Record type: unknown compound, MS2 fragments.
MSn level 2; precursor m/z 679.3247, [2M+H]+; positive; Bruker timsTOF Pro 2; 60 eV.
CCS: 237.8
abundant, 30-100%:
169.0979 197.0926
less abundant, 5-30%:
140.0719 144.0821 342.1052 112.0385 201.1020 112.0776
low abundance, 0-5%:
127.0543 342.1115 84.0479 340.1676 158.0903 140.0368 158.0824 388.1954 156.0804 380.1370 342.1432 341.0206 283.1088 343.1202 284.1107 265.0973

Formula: C19H21N3O3
Smiles: c1ccc2ccccc2c1NC(=O)CNC(=O)C1CC(=O)N(CC)C1
